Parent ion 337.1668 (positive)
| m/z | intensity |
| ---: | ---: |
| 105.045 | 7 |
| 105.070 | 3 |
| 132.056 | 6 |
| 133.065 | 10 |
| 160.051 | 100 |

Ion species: [M+H]+. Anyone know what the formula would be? C19H20N4O2. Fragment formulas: 160.051 C8H6N3O+; 133.065 C9H9O+; 132.056 C7H6N3+. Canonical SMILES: CCOc1ccc(C2CC2NC(=O)c2c(C)nn3cccnc23)cc1. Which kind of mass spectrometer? Bruker timsTOF Pro 2. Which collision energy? 40 eV. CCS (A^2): 187.1.
